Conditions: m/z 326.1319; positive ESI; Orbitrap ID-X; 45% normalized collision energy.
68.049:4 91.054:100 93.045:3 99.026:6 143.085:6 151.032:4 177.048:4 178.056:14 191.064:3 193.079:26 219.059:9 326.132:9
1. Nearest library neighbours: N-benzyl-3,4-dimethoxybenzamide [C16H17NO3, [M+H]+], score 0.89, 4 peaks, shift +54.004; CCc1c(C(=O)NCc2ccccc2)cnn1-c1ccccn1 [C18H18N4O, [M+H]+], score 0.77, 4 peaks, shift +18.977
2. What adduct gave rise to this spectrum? [M+H]+
3. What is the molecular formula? C18H19N3OS
4. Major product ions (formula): 193.079 C10H13N2S+, 178.056 C9H10N2S+, 91.054 C7H7+
5. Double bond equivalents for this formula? 11
6. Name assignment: N-BENZYL-4-(PROPAN-2-YL)-2-(1H-PYRROL-1-YL)-1,3-THIAZOLE-5-CARBOXAMIDE
7. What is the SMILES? CC(C)c1nc(-n2cccc2)sc1C(=O)NCc1ccccc1
